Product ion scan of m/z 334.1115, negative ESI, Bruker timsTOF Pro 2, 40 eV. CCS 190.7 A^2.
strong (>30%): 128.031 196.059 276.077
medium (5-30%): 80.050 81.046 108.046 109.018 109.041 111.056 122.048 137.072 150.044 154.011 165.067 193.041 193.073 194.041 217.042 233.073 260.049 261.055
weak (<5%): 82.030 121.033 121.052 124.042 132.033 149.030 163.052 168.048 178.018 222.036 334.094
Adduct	[M-H]-
Neutral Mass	335.1194
Formula	C15H15F2N5O2
Rdbe	10
Smiles	Cc1c(NC(=O)C2CC(=O)N(c3cc(F)cc(F)c3)C2)nnn1C
Name	1-(3,5-difluorophenyl)-N-(1,5-dimethyl-1H-1,2,3-triazol-4-yl)-5-oxopyrrolidine-3-carboxamide
